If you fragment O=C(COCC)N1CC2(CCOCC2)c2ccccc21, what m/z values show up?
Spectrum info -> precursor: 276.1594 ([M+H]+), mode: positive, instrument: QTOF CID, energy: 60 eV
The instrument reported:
peak_mz | 103.0549 | 117.0589 | 117.0712 | 118.0660 | 128.0624 | 130.0661 | 142.0656 | 143.0738 | 144.0814 | 154.0646 | 156.0819 | 157.0903
RA | 19.4 | 32.1 | 25.2 | 16.8 | 16.6 | 60.4 | 25.9 | 100.0 | 77.4 | 20.2 | 70.4 | 25.1
